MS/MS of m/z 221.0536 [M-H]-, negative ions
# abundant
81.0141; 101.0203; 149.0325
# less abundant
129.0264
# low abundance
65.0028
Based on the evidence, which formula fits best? C8H9F3N2O2
Putative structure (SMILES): Cc1cc(C(F)(F)F)nn1CCC(=O)O
Instrument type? Orbitrap ID-X
Collision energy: NCE 60%
